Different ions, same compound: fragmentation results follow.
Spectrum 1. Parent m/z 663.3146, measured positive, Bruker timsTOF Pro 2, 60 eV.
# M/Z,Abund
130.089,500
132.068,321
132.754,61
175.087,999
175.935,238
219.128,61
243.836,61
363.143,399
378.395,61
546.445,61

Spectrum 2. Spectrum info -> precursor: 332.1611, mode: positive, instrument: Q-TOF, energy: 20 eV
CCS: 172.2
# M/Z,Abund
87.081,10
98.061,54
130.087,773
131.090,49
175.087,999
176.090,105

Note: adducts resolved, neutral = 331.1537 from 663.3146 as [2M+H]+, 331.1538 from 332.1611 as [M+H]+.
Which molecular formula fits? C17H21N3O4. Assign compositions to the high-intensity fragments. from the [2M+H]+ precursor, 175.087 C10H11N2O+, 132.068 C8H8N2+. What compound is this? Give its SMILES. O(C)C(=O)NC(C(=O)Nc1cccc(-c2ncco2)c1C)C(C)C.
